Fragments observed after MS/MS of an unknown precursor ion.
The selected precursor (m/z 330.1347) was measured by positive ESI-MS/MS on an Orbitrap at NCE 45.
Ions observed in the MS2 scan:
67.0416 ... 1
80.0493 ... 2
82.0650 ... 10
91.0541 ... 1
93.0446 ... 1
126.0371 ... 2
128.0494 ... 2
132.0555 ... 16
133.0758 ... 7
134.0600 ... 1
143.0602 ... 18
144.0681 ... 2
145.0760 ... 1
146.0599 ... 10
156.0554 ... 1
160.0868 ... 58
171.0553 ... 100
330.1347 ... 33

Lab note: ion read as [M+H]+, so M = 330.1347 - 1.0073 = 329.1274 Da.
My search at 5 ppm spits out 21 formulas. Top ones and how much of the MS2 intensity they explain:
C19H15N5O -0.7 ppm, 99%
C11H19N7O3S +1.3 ppm, 57%
C11H17ClFN9 -1.6 ppm, 94%
C14H15F4N5 +3.2 ppm, 52%
C16H16FN5O2 -4.2 ppm, 99%
Parsimony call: C19H15N5O (-0.7 ppm, RDBE 15) beats C16H16FN5O2, which covers the fragments equally but needs more heteroatom kinds.
Breaking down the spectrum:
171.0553 C10H7N2O+, loss of C9H9N3
160.0868 C9H10N3+, loss of C10H6N2O
143.0602 C9H7N2+, loss of C10H9N3O
132.0555 C7H6N3+, loss of C12H10N2O
The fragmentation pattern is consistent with O=C(Nc1cccc2ncccc12)c1ccc2nc(C3CC3)cn2n1, formula C19H15N5O.
